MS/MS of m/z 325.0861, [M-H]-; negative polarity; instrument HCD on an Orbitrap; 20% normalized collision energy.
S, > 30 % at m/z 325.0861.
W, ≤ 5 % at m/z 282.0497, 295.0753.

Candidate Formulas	C12H20F2N2O2S2 (-0.2 ppm), C17H15ClN4O (-0.2 ppm), C9H16ClF5N4O (+0.3 ppm), C12H15ClF4N4 (+3.8 ppm); 37 CHNOPSFCl formulas within 5 ppm
Formula	C17H15ClN4O
Smiles	OCCNc1nc(-c2ccccc2)nnc1-c1ccc(Cl)cc1
